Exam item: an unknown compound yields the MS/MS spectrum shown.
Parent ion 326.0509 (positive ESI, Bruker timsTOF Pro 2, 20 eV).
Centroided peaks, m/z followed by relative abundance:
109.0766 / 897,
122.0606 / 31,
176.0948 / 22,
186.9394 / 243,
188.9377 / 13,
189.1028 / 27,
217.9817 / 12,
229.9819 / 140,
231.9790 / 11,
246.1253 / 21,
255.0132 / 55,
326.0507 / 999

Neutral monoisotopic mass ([M+H]+): 326.0509 - 1.0073 = 325.0436 Da
The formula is C13H16BrN3O2 (+3.2 ppm, RDBE 7).
Here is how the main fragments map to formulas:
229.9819 C8H9BrNO2+, loss of C5H8N2
186.9394 C6H4BrO2+, loss of C7H13N3
122.0606 C7H8NO+, loss of C6H9BrN2O
109.0766 C6H9N2+, loss of C7H8BrNO2
Possible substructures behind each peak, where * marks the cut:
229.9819 *CN(C)C(=O)c1cc(C)c(Br)o1
186.9394 *C(=O)c1cc(C)c(Br)o1
109.0766 *Cc1cnn(C)c1C
Assigned: 5-bromo-N-[(1,5-dimethyl-1H-pyrazol-4-yl)methyl]-N,4-dimethylfuran-2-carboxamide / C13H16BrN3O2 / Cc1cc(C(=O)N(C)Cc2cnn(C)c2C)oc1Br
